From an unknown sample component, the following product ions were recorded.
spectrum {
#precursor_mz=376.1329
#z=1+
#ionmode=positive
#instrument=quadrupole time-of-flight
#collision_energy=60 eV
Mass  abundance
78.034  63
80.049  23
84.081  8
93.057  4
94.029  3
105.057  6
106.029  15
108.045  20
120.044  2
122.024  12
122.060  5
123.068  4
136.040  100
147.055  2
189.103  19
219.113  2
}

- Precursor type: [M+H]+
- Chemical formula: C18H21N3O4S
- Putative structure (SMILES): COc1ncccc1C(=O)N1CCCC(S(=O)(=O)Nc2ccccc2)C1
